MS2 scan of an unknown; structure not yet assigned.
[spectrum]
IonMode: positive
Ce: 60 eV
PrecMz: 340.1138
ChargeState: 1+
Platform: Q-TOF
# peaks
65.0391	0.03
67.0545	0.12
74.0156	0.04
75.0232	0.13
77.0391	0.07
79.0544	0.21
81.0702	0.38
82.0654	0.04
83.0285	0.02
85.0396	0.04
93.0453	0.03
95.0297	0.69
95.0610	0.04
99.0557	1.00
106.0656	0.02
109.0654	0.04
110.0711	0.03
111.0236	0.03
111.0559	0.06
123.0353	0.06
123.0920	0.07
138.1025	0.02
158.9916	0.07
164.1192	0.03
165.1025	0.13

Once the [M+H]+ adduct is accounted for, M = 340.1138 - 1.0073 = 339.1065 Da.
74 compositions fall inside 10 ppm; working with C15H18FN3O3S (+3.6 ppm; RDBE 8).
Key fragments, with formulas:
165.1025 C9H13N2O+, loss of C6H6FNO2S
99.0557 C4H7N2O+, loss of C11H12FNO2S
95.0297 C6H4F+, loss of C9H15N3O3S
81.0702 C6H9+, loss of C9H10FN3O3S
79.0544 C6H7+, loss of C9H12FN3O3S
The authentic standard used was 2-fluoro-N-[(1S,3R)-3-[(5-methyl-1,3,4-oxadiazol-2-yl)methyl]cyclopentyl]benzene-1-sulfonamide, C15H18FN3O3S, SMILES Cc1nnc(CC2CCC(NS(=O)(=O)c3ccccc3F)C2)o1.
